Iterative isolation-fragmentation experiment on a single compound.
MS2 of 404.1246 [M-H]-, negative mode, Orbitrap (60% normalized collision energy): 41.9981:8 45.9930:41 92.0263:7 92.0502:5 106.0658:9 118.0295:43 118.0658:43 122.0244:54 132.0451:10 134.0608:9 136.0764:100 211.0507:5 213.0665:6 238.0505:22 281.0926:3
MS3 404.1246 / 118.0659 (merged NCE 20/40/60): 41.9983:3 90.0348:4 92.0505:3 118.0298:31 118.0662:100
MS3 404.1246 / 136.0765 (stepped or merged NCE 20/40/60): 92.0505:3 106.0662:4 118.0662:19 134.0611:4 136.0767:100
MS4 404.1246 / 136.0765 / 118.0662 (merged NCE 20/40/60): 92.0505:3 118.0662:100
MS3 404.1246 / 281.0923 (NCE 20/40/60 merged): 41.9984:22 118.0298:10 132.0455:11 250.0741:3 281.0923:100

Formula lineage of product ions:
C22H18N3O5-, minus C14H10N2O5 gives C8H8N-
C22H18N3O5-, minus C14H8N2O4 gives C8H10NO-, minus H2O gives C8H8N-
C22H18N3O5-, minus C6H5NO2 gives C16H13N2O3-
{"formula": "C22H19N3O5", "smiles": "O=C(Nc1ccccc1C(=O)Nc1ccc(CCO)cc1)c1ccc([N+](=O)[O-])cc1"}
